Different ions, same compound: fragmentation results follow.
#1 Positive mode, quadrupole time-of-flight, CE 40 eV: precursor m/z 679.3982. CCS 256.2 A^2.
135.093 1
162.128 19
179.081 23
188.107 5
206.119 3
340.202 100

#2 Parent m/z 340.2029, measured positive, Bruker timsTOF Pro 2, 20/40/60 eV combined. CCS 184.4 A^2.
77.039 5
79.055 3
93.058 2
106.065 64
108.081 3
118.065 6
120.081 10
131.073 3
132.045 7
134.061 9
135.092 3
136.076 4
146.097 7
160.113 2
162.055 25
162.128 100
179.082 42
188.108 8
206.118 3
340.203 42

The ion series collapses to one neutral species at 339.1955 from 679.3982 as [2M+H]+; 339.1956 from 340.2029 as [M+H]+.
- Which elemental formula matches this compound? C20H25N3O2
- Give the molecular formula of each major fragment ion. from the [M+H]+ precursor, 179.082 C9H11N2O2+; 162.128 C11H16N+; 162.055 C9H8NO2+; 120.081 C8H10N+; 106.065 C7H8N+
- Suggested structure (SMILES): CCc1c(C(=O)N2CC(C(C)C)c3ccccc32)[nH]c(C)c1C(N)=O
